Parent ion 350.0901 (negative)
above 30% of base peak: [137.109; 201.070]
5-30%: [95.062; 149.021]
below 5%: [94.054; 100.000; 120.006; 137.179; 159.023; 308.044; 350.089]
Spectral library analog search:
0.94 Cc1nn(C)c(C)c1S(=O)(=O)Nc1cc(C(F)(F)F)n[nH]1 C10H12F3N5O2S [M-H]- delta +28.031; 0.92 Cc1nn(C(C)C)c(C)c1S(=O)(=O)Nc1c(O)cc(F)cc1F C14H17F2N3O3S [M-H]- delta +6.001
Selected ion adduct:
[M-H]-
Formula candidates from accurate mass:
C12H16F3N5O2S (-0.9 ppm), C10H10F5N9 (-1.6 ppm), C11H23F2NO5S2 (-3.4 ppm), C13H21NO8S (-4.0 ppm), C9H15ClF5N7 (-6.8 ppm); 91 CHNOPSFCl formulas within 10 ppm
What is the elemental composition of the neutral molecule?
C12H16F3N5O2S
Determine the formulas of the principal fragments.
201.070 C8H13N2O2S-; 159.023 C5H7N2O2S-; 137.109 C8H13N2-; 95.062 C5H7N2-
SMILES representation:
Cc1nn(C(C)C)c(C)c1S(=O)(=O)Nc1cc(C(F)(F)F)n[nH]1
Name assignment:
3,5-dimethyl-1-(propan-2-yl)-N-[3-(trifluoromethyl)-1H-pyrazol-5-yl]-1H-pyrazole-4-sulfonamide
Which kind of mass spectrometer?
Bruker timsTOF Pro 2
Collision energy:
40 eV
CCS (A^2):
174.5
